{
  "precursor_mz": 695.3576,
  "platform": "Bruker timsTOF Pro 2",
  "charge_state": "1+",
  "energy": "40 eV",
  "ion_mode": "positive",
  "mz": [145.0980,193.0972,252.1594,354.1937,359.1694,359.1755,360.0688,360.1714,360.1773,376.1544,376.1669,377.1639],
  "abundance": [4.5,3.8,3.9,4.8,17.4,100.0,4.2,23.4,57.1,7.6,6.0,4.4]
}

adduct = [2M+Na]+
formula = C21H24N2O2
fragments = 193.0972 C10H13N2O2+
name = N-[cyclopropyl(4-methylphenyl)methyl]-4-(acetamidomethyl)benzamide
smiles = CC(=O)NCc1ccc(C(=O)NC(c2ccc(C)cc2)C2CC2)cc1
